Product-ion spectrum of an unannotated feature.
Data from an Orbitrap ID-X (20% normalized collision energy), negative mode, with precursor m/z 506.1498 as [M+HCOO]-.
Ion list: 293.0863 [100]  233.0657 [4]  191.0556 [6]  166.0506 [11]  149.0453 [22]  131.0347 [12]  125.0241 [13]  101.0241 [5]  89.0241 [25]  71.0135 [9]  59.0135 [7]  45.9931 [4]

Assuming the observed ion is [M+HCOO]-, M is 506.1498 - 44.9982 = 461.1516 Da.
Exam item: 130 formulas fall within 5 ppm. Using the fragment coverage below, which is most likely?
C18H30F3NO5S2 -0.3 ppm, 100%
C13H23ClF3N9O4 +0.5 ppm, 100%
C21H21F2N5O5 +1.1 ppm, 100%
C18H22F3N5O6 -1.3 ppm, 100%
C19H27NO12 -3.7 ppm, 100%
Rather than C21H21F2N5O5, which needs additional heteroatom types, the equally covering C19H27NO12 is selected (-3.7 ppm, RDBE 7).
Fragment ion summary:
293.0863 C11H17O9-, loss of C9H11NO5
149.0453 C5H9O5-, loss of C15H19NO9
131.0347 C5H7O4-, loss of C15H21NO10
125.0241 C6H5O3-, loss of C14H23NO11
89.0241 C3H5O3-, loss of C17H23NO11
Substructure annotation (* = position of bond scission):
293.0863 *C1OC(COC2OCC(O)C(O)C2O)C(O)C(O)C1O
149.0453 *OC1OCC(O)C(O)C1O
131.0347 *C1OCC(O)C(O)C1O
Thus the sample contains Thalictricoside (C19H27NO12), drawn as O=[N+]([O-])CCc1ccc(OC2OC(COC3OCC(O)C(O)C3O)C(O)C(O)C2O)cc1.
To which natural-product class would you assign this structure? Shikimates and Phenylpropanoids / Phenylethanoids (C6-C2) / Phenylethanoids
Common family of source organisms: Alismataceae
